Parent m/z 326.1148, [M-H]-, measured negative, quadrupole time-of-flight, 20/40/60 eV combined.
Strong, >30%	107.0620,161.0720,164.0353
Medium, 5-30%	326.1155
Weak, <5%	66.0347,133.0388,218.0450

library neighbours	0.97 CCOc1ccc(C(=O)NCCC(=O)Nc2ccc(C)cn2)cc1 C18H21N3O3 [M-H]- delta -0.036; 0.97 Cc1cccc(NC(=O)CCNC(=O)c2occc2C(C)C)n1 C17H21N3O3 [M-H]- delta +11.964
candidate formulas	C17H17N3O4 (+0.5 ppm), C10H23ClN5O3P (-1.9 ppm), C11H26N3O2PS2 (+5.1 ppm); 53 CHNOPSFCl formulas within 10 ppm
formula	C17H17N3O4
smiles	Cc1cccc(NC(=O)CCNC(=O)c2ccc3c(c2)OCO3)n1
name	3-[(1,3-dioxaindan-5-yl)formamido]-N-(6-methylpyridin-2-yl)propanamide
